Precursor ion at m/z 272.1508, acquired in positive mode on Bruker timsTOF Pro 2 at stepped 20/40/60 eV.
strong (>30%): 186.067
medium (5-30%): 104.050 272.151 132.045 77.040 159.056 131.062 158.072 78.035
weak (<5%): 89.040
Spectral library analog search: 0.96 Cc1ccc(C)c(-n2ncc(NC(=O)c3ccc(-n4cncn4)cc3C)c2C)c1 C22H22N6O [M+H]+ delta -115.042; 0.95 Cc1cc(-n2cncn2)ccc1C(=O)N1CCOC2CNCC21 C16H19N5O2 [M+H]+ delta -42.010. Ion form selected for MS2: [M+H]+. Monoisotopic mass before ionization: 271.1433. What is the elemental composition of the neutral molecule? C14H17N5O. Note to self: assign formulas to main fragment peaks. 186.067 C10H8N3O+, 158.072 C9H8N3+, 132.045 C8H6NO+, 104.050 C7H6N+, 77.040 C6H5+. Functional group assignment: amide; secondary amine; benzene ring; piperazine. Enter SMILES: Cc1cc(-n2cncn2)ccc1C(=O)N1CCNCC1.
